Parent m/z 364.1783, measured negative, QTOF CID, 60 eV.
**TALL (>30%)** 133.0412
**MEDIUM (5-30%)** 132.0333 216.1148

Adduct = [M-H]-
Neutral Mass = 365.1852
Formula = C20H23N5O2
Smiles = C1CC(n2c(=O)[nH]c3ccccc32)CCN1C(=O)c1[nH]nc2c1CCCC2
Name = 1-[1-(4,5,6,7-tetrahydro-2H-indazole-3-carbonyl)piperidin-4-yl]-2,3-dihydro-1H-1,3-benzodiazol-2-one
